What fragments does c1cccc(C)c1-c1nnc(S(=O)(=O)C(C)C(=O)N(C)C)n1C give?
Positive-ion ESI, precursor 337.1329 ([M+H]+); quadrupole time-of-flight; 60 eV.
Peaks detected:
72.045 13 <C3H6NO+>
72.081 72 <C4H10N+>
89.039 12 <C7H5+>
91.055 100 <C7H7+>
106.066 16
116.050 83
117.057 36
118.065 52
119.049 88
132.079 33
174.103 50 <C10H12N3+>
200.119 45
CCS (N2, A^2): 175.7
